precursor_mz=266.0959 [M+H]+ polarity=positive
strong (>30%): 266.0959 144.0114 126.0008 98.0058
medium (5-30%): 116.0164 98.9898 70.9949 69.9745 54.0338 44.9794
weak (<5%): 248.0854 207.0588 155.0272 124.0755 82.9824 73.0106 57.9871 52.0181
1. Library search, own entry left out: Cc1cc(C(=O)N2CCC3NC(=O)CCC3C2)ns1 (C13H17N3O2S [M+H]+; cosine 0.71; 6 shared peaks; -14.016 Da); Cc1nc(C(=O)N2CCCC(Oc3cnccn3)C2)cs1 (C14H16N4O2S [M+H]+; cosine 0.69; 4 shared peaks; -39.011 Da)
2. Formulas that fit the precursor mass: C12H15N3O2S (+0.5 ppm), C11H17ClFNO3 (+2.0 ppm), C9H13F2N3O4 (+4.6 ppm), C7H10F3N7O (-4.8 ppm); 11 CHNOPSFCl formulas within 5 ppm
3. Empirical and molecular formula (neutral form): C12H15N3O2S
4. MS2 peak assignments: 126.0008 C5H4NOS+; 98.0058 C4H4NS+; 54.0338 C3H4N+
5. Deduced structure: Cc1cc(C(=O)N2CCC3(CNC(=O)C3)C2)ns1
6. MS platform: Orbitrap ID-X, MSn scans merged into one pseudo-MS2
7. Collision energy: stepped or merged NCE 20/40/45/60
